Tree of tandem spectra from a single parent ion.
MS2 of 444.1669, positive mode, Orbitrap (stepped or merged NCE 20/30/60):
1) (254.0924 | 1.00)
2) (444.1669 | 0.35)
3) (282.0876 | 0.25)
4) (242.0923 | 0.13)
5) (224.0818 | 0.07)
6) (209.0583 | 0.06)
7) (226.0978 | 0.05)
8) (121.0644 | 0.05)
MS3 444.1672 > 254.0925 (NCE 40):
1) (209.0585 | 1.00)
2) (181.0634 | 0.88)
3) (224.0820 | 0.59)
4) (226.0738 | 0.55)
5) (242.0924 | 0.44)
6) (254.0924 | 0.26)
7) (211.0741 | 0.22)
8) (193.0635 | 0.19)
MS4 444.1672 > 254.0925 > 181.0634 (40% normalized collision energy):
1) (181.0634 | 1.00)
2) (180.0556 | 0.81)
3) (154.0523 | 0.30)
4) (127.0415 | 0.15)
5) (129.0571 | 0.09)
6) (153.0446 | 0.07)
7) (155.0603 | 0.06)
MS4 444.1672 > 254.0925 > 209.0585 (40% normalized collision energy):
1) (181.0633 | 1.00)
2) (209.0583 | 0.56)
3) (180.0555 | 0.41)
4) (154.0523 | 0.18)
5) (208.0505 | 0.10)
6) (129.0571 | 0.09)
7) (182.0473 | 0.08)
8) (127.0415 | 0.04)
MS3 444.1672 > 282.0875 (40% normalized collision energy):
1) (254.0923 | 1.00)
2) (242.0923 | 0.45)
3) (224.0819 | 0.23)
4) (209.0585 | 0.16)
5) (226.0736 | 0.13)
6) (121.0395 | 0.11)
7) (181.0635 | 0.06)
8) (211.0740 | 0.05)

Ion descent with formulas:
C24H22N5O4+ -(C10H10N2O2)-> C14H12N3O2+ -(C3H5O2)-> C11H7N3+
C24H22N5O4+ -(C10H10N2O2)-> C14H12N3O2+ -(C2H5O)-> C12H7N3O+
1. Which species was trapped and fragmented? [M+H]+
2. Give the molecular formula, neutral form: C24H21N5O4
3. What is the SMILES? CCOc1cccc(-c2noc(Cn3ccn4nc(-c5cccc(OC)c5)cc4c3=O)n2)c1
4. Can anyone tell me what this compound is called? 5-{[3-(3-ETHOXYPHENYL)-1,2,4-OXADIAZOL-5-YL]METHYL}-2-(3-METHOXYPHENYL)-4H,5H-PYRAZOLO[1,5-A]PYRAZIN-4-ONE
